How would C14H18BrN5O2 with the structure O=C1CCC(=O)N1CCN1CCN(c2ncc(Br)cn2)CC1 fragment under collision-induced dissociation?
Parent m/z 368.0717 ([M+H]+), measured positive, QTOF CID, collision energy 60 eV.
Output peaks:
126.0554 / 1.00, 98.0603 / 0.38, 199.9823 / 0.30, 156.9398 / 0.15, 157.9604 / 0.12, 225.9977 / 0.10.
